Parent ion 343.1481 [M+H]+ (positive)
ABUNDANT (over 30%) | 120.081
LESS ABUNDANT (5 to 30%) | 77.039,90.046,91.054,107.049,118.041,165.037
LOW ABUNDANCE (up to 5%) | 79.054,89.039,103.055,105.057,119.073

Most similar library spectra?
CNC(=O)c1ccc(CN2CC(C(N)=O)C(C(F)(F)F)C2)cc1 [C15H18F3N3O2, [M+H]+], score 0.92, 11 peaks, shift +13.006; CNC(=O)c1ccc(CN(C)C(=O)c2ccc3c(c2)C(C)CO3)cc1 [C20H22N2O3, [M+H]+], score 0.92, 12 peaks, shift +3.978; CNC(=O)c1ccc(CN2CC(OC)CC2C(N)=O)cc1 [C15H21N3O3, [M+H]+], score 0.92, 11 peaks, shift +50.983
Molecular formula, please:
C19H22N2O2S
Compound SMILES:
C1CCc2sc(C(=O)N(C)Cc3ccc(C(=O)NC)cc3)cc2C1
Instrument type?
Bruker timsTOF Pro 2
Which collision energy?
60 eV
CCS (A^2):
190.4
